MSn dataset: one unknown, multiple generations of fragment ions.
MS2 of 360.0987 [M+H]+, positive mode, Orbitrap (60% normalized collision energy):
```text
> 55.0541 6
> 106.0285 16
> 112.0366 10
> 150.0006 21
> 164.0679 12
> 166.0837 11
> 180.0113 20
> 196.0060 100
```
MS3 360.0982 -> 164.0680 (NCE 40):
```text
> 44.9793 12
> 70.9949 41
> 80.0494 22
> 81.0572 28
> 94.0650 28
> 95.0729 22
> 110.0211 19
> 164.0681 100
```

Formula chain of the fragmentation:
C15H17F3N3O2S+ -(C8H8N2O2S)-> C7H9F3N+
FORMULA	C15H16F3N3O2S
SMILES	O=C(NCC1CCN(CC(F)(F)F)C1)c1csc(-c2ccoc2)n1
NAME	2-(furan-3-yl)-N-{[1-(2,2,2-trifluoroethyl)pyrrolidin-3-yl]methyl}-1,3-thiazole-4-carboxamide
